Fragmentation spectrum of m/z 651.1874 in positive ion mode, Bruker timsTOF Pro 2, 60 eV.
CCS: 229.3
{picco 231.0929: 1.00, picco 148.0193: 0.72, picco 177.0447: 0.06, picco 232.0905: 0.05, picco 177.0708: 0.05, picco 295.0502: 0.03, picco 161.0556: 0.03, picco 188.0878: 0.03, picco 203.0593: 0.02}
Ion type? [2M+H]+
Molecular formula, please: C14H16FN3O3S
Which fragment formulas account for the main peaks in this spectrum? 231.0929 C13H12FN2O+, 177.0708 C11H10FO+, 148.0193 C8H3FNO+
What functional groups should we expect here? amide; nitrile; sulfonamide; benzene ring; piperidine; aryl fluoride
Please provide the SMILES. CNS(=O)(=O)C1CCCN(C(=O)c2ccc(F)c(C#N)c2)C1
Structure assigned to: 1-(3-cyano-4-fluorobenzoyl)-N-methylpiperidine-3-sulfonamide
